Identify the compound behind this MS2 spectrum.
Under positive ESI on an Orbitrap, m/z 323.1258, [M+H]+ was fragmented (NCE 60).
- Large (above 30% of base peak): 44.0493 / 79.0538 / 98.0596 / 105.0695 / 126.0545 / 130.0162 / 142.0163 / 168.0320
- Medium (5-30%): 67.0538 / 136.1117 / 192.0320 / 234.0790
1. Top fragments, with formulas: 168.0320 C7H7ClN3+, 142.0163 C5H5ClN3+, 130.0162 C4H5ClN3+, 126.0545 C6H8NO2+, 105.0695 C8H9+, 98.0596 C5H8NO+, 79.0538 C6H7+, 44.0493 C2H6N+
2. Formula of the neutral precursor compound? C15H19ClN4O2
3. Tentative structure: CN1CC2(CC3CCC(C2)N3c2ncc(Cl)cn2)OCC1=O
